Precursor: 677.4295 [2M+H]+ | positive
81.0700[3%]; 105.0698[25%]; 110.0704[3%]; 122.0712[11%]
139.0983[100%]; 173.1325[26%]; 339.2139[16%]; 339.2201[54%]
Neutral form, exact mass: 338.2107. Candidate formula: C20H26N4O. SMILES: Cc1ccccc1C1(C(=O)NCc2nnc3n2CCC3)CCCCC1. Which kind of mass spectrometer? Bruker timsTOF Pro 2. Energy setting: 60 eV. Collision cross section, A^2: 258.9.
